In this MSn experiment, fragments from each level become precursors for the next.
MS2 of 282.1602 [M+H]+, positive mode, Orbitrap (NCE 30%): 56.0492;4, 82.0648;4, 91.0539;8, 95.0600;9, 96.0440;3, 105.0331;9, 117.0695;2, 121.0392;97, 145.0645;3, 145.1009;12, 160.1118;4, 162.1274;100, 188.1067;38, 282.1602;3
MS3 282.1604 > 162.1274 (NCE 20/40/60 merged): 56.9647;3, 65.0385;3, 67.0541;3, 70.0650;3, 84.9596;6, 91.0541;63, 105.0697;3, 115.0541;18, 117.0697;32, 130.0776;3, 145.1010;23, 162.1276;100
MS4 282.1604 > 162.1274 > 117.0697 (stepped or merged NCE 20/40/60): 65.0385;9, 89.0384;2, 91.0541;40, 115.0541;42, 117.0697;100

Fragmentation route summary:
C17H20N3O+ -(C6H4N2O)-> C11H16N+ -(C2H7N)-> C9H9+
- Determine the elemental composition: C17H19N3O
- Putative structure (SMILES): O=C(Nc1ccncc1)N1CCCCC1c1ccccc1
